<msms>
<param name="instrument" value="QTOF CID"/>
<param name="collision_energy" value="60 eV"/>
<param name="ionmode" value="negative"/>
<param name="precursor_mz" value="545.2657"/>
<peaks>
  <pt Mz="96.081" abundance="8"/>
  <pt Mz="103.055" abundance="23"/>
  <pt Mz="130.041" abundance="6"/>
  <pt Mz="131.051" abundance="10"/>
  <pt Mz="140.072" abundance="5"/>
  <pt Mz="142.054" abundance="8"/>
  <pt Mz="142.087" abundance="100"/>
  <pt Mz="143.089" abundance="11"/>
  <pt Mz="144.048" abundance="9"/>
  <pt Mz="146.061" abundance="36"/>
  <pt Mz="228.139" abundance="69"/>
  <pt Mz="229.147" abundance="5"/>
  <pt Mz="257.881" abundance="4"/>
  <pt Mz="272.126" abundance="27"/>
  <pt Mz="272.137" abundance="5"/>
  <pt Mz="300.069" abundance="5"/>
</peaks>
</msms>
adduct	[2M-H]-
formula	C16H19NO3
precursor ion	C32H37N2O6-
fragments	228.139 C15H18NO-; 146.061 C9H8NO-; 144.048 C9H6NO-; 142.087 C7H12NO2-; 140.072 C7H10NO2-; 131.051 C9H7O-; 103.055 C8H7-; 96.081 C6H10N-
smiles	CC1CN(C(=O)C2Cc3ccccc32)CC1(C)C(=O)O
